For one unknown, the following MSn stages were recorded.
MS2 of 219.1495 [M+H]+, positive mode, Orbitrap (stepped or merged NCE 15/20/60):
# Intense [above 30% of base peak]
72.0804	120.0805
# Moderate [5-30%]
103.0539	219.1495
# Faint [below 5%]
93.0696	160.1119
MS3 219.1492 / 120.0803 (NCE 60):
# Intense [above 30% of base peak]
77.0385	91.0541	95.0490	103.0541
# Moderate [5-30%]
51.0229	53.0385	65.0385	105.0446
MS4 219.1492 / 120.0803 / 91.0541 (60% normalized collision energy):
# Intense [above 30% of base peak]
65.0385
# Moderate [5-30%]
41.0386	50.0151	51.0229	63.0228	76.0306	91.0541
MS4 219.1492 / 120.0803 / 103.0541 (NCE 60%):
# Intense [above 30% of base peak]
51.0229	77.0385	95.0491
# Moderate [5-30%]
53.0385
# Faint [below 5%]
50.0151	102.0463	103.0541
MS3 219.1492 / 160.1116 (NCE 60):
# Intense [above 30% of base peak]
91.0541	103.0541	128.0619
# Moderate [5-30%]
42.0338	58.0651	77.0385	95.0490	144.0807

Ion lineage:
C13H19N2O+, minus C5H9NO gives C8H10N+, minus CH3N gives C7H7+
C13H19N2O+, minus C5H9NO gives C8H10N+, minus H3N gives C8H7+
C13H19N2O+, minus C2H5NO gives C11H14N+
Provide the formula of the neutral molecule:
C13H18N2O
Structure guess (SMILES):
CN1C(=O)C(Cc2ccccc2)NC1(C)C
